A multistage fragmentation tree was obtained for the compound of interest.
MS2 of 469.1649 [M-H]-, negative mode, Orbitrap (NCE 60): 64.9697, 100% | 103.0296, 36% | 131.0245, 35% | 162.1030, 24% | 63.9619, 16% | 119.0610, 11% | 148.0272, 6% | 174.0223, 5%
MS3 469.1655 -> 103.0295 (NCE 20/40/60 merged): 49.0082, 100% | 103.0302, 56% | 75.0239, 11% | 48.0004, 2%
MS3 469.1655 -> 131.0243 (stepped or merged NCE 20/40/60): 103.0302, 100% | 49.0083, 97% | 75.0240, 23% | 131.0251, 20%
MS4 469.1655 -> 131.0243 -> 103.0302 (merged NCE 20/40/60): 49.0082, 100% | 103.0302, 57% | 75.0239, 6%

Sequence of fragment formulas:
C22H25N6O4S- -(C16H22N4O4S)-> C6H3N2-
C22H25N6O4S- -(C15H22N4O3S)-> C7H3N2O- -(CO)-> C6H3N2-
FORMULA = C22H26N6O4S
NAME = 1-(1-{[5-(1H-PYRAZOL-5-YL)FURAN-2-YL]SULFONYL}PIPERIDINE-4-CARBONYL)-4-(PYRIDIN-2-YL)PIPERAZINE
SMILES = c1(-c2ccn[nH]2)ccc(S(=O)(=O)N2CCC(C(=O)N3CCN(c4ccccn4)CC3)CC2)o1
